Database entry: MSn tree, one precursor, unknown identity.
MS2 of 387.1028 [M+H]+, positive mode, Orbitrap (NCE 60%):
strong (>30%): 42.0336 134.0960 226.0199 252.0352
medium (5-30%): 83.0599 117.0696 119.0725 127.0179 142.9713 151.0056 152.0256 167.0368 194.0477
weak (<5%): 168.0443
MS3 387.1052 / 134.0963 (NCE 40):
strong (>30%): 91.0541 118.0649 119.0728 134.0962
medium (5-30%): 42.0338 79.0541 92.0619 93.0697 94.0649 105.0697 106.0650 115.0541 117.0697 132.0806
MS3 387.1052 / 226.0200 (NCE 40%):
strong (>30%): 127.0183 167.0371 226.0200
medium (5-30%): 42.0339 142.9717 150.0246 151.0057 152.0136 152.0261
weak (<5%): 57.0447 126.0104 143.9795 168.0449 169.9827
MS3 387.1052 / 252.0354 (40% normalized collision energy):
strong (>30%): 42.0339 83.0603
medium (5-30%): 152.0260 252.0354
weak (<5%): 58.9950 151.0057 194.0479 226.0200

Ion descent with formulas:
C19H20ClN4OS+, minus C10H8ClN3OS gives C9H12N+
C19H20ClN4OS+, minus C10H11NO gives C9H9ClN3S+
C19H20ClN4OS+, minus C8H9NO gives C11H11ClN3S+
formula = C19H19ClN4OS
smiles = Cc1ccc(NC(=O)C(C)Sc2nnc(C)n2-c2cccc(Cl)c2)cc1
